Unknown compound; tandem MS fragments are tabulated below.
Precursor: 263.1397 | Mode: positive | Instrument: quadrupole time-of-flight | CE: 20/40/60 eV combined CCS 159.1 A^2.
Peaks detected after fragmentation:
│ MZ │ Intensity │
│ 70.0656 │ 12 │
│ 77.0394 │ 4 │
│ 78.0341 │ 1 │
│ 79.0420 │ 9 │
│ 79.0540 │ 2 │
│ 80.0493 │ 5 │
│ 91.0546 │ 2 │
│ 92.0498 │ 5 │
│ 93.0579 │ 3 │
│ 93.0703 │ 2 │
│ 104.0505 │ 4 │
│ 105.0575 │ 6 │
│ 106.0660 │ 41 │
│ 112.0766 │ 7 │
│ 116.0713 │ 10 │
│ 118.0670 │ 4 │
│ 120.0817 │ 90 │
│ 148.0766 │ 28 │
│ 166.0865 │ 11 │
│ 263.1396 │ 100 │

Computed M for [M+H]+: 263.1397 - 1.0073 = 262.1324
Searched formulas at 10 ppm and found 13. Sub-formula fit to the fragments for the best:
C14H18N2O3 +2.6 ppm, 100%
C8H19N6O2P +6.5 ppm, 96%
C12H15FN6 -6.9 ppm, 89%
C7H15FN8O2 +8.5 ppm, 98%
Equal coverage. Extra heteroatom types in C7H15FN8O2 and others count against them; C14H18N2O3 stands (+2.6 ppm, RDBE 7).
Annotated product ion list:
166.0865 C9H12NO2+, loss of C5H7NO
148.0766 C9H10NO+, loss of C5H9NO2
120.0817 C8H10N+, loss of C6H9NO3
106.0660 C7H8N+, loss of C7H11NO3
70.0656 C4H8N+, loss of C10H11NO3; pyrrolinium (proline/pyrrolidine immonium)
Putative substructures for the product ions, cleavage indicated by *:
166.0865 *C(=O)C1CCCN1C(=O)CC(*)C
148.0766 *C(=O)CC(C)c1ccncc1
120.0817 *CC(C)c1ccncc1
106.0660 *C(C)c1ccncc1
Result: (2R)-1-[3-(pyridin-4-yl)butanoyl]pyrrolidine-2-carboxylic acid | C14H18N2O3 | CC(CC(=O)N1CCCC1C(=O)O)c1ccncc1
